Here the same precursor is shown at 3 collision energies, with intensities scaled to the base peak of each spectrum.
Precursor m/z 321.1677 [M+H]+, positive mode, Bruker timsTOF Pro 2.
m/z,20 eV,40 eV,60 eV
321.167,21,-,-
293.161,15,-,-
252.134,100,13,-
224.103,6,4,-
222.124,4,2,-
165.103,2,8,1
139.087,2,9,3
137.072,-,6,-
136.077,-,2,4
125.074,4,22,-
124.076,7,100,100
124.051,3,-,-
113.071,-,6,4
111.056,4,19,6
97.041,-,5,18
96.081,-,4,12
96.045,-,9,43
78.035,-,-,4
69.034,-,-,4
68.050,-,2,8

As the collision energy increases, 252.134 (C12H18N3O3+) gives way to 124.076 (C7H10NO+) as the dominant ion.
Fragments	252.134 C12H18N3O3+; 124.076 C7H10NO+; 111.056 C5H7N2O+; 97.041 C4H5N2O+; 96.081 C6H10N+; 96.045 C5H6NO+
Formula	C14H20N6O3
Name	1-[(3R,4R)-3-[(1-ethyl-1H-pyrazol-4-yl)oxy]-4-hydroxypyrrolidin-1-yl]-3-(1H-1,2,3-triazol-1-yl)propan-1-one
Smiles	CCn1cc(OC2CN(C(=O)CCn3ccnn3)CC2O)cn1
